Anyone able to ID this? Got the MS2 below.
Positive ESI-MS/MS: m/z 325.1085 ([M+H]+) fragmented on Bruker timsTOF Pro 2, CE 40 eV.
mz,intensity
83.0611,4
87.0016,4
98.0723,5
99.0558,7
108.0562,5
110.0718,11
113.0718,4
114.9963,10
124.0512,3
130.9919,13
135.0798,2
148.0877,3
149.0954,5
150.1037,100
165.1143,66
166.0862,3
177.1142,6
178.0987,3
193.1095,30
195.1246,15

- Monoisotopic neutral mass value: 324.1005
- What's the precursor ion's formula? C12H17N6O3S+
- Annotate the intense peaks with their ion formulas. 195.1246 C9H15N4O+; 193.1095 C9H13N4O+; 177.1142 C9H13N4+; 165.1143 C8H13N4+; 150.1037 C8H12N3+; 130.9919 C3H3N2O2S+; 114.9963 C3H3N2OS+; 110.0718 C5H8N3+
- Write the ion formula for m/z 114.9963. C3H3N2OS+
- Assign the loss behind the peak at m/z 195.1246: C3H2N2O2S
- Based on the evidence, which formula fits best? C12H16N6O3S
- Number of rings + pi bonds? 8
- Structural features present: lactam; sulfonamide; imidazole; pyrazole
- Translate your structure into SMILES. [nH]1cnc(S(=O)(=O)NC2CCCN(c3ccnn3C)C2=O)c1
- Identify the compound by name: N-[1-(1-methyl-1H-pyrazol-5-yl)-2-oxopiperidin-3-yl]-1H-imidazole-4-sulfonamide
